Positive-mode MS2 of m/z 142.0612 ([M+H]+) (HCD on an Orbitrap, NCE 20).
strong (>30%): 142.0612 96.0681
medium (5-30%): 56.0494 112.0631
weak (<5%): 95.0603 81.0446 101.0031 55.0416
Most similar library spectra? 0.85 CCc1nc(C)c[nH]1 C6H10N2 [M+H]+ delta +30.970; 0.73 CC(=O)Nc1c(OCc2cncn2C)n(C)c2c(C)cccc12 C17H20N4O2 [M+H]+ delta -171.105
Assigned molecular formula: C5H7N3O2
What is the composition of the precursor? C5H8N3O2+
Label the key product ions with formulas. 96.0681 C5H8N2+, 95.0603 C5H7N2+
Which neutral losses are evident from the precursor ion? NO2 (a nitro radical) to 96.0681
Which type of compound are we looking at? Imidazoles
Identify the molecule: dimetridazole
Which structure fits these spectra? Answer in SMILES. Cc1ncc([N+](=O)[O-])n1C
